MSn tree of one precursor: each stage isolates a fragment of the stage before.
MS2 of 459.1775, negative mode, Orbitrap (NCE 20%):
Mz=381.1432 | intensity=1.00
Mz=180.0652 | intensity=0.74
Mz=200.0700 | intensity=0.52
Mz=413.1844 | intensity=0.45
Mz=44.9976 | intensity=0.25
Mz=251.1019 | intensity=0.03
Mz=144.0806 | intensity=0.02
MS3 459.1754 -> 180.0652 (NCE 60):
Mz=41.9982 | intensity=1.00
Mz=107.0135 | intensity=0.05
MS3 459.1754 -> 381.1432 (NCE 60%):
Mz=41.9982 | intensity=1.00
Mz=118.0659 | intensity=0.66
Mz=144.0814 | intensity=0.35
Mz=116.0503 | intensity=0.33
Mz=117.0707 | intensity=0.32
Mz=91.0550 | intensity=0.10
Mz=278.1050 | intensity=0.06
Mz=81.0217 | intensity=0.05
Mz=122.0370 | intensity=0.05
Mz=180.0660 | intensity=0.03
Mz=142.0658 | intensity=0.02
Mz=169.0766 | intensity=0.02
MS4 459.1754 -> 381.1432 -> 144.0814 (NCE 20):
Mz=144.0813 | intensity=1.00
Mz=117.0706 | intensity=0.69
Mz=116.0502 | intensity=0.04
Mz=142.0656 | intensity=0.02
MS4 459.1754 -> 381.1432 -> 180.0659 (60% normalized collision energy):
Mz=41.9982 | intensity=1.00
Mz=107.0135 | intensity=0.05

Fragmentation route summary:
C23H27N2O8- -(C14H17NO5)-> C9H10NO3-
State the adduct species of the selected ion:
[M+HCOO]-
What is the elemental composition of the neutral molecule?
C22H26N2O6
Translate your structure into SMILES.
COC(=O)C(Cc1ccccc1)NC(=O)CCNC(=O)c1ccc(OC)c(OC)c1
